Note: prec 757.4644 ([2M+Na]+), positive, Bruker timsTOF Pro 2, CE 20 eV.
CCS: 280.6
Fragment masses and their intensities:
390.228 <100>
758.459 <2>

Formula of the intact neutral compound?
C21H29N5O
